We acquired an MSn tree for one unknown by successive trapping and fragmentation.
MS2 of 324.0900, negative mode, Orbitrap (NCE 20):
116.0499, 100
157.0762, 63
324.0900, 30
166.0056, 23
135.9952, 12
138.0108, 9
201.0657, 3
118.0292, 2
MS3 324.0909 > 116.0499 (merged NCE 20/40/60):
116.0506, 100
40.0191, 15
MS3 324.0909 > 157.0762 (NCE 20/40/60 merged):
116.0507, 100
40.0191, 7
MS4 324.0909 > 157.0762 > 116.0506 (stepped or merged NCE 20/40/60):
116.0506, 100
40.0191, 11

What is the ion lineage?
C18H15ClN3O- -(C10H9ClN2O)-> C8H6N-
C18H15ClN3O- -(C8H6ClNO)-> C10H9N2- -(C2H3N)-> C8H6N-
1. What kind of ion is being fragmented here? [M-H]-
2. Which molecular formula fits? C18H16ClN3O
3. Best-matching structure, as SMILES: c1ccccc1-n1nc(C)cc1C(=O)NCc1ccc(Cl)cc1
4. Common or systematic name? N-[(4-CHLOROPHENYL)METHYL]-3-METHYL-1-PHENYL-1H-PYRAZOLE-5-CARBOXAMIDE
